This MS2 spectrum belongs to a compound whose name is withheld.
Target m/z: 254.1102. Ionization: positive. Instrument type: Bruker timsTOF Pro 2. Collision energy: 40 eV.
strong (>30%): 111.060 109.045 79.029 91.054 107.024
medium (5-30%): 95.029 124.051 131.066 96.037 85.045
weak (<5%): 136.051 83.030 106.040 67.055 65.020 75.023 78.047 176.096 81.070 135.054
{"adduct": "[M+H-H2O]+", "neutral_mass": "271.1132", "precursor_ion": "C12H14F2N3O+", "fragments": "131.066 C7H9F2+; 124.051 C5H6N3O+; 111.060 C7H8F+; 109.045 C7H6F+; 107.024 C5H3N2O+; 95.029 C6H4F+; 85.045 C5H6F+; 79.029 C4H3N2+", "formula": "C12H15F2N3O2", "rdbe": "6", "groups": "amide; alcohol", "smiles": "O=C(NCC1(O)CCC(F)(F)CC1)c1cnccn1"}
